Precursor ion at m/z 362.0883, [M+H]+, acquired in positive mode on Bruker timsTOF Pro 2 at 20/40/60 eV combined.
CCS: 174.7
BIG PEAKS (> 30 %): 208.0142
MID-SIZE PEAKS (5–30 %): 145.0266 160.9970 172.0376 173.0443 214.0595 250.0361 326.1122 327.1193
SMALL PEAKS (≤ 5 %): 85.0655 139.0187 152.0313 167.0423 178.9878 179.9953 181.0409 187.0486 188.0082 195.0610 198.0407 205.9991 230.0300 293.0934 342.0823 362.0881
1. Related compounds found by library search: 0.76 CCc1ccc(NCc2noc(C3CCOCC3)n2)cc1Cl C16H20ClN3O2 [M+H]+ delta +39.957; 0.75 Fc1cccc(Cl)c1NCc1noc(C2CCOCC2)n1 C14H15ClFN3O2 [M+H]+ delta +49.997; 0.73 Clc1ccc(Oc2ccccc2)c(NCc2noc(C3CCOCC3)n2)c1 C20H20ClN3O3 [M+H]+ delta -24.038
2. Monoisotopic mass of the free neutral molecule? 361.0805
3. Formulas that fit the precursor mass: C15H15ClF3N3O2 (+1.5 ppm), C12H12N9O3P (+2.6 ppm), C13H11F4N5O3 (+3.4 ppm), C14H17ClFN3O5 (-8.5 ppm), C11H20FNO9S (-9.0 ppm); 113 CHNOPSFCl formulas within 10 ppm
4. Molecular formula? C15H15ClF3N3O2
5. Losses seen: Cl (a chlorine radical) to 327.1193, ClH (hydrogen chloride) to 326.1122
6. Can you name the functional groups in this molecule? aniline nitrogen, benzene ring, trifluoromethyl, aryl chloride
7. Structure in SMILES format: FC(F)(F)c1cc(Cl)cc(NCc2noc(C3CCOCC3)n2)c1
